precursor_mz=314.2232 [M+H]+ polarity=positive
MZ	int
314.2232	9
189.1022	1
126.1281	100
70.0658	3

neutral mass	313.2154
formula	C19H27N3O
fragments	126.1281 C8H16N+
groups	tertiary amine, aniline nitrogen, benzene ring, piperidine
smiles	Cc1nc(-c2cccc(NC(C)C3CCN(C)CC3)c2)oc1C
instrument	Bruker timsTOF Pro 2
collision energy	20/40/60 eV combined
ccs	177.8
